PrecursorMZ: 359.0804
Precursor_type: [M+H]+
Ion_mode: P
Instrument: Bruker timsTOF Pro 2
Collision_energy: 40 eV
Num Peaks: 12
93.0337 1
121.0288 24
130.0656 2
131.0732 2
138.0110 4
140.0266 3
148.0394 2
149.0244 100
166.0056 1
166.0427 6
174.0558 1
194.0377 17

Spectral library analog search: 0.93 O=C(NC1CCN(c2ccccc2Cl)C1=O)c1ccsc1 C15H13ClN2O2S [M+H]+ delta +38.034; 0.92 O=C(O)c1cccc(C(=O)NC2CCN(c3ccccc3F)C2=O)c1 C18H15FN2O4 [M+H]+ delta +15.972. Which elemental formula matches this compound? C18H15ClN2O4. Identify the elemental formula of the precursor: C18H16ClN2O4+. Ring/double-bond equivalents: 12. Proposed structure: O=C(O)c1cccc(C(=O)NC2CCN(c3cccc(Cl)c3)C2=O)c1.
